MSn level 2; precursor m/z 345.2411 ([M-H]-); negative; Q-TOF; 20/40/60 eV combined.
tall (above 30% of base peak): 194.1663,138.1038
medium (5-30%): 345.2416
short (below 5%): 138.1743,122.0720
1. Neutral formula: C18H30N6O
2. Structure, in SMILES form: c1(NC(=O)NCCCn2ccnc2)cc(C(C)(C)C)nn1C(C)(C)C
3. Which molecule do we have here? 3-(1,3-di-tert-butyl-1H-pyrazol-5-yl)-1-[3-(1H-imidazol-1-yl)propyl]urea
